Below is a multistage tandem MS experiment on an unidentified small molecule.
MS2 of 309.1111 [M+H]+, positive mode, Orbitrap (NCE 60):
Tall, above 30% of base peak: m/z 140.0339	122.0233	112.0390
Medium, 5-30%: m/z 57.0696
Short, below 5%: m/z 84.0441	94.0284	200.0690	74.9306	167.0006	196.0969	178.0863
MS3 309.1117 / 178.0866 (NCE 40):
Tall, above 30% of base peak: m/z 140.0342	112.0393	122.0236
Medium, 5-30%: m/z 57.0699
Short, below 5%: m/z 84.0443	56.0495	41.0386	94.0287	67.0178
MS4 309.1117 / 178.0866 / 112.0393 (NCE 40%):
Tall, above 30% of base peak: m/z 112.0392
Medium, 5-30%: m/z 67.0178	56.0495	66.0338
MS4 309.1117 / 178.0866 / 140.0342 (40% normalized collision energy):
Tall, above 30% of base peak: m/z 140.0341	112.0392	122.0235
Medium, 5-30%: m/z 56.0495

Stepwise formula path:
C14H18ClN4O2+, minus C4H6ClN3 gives C10H12NO2+
State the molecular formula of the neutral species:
C14H17ClN4O2
Molecular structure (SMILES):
Cc1[nH]nc(NC(=O)c2cccn(CC(C)C)c2=O)c1Cl
